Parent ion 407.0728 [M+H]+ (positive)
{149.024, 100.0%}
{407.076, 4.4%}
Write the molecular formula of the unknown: C18H18N2O5S2. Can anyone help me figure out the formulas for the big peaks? 149.024 C8H5O3+. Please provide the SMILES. O=C(c1ccc2c(c1)OCO2)N1CC2CC1CC2NS(=O)(=O)c1cccs1. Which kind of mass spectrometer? Orbitrap ID-X. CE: 30% (normalized).
